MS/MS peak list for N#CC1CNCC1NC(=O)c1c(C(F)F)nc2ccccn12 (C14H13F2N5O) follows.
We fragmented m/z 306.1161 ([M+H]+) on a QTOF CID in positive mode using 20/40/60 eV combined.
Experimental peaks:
minor, below 5%: 78.034 167.043 [C8H5F2N2+] 168.052 [C8H6F2N2+] 172.052 [C9H6N3O+] 186.069 [C10H8N3O+] 213.078 [C11H9N4O+] 263.075 [C12H9F2N4O+]
moderate, 5-30%: 169.058 [C8H7F2N2+] 195.040 [C9H5F2N2O+] 253.091 [C11H11F2N4O+]
major, above 30% of base peak: 149.052 306.117 [C14H14F2N5O+]
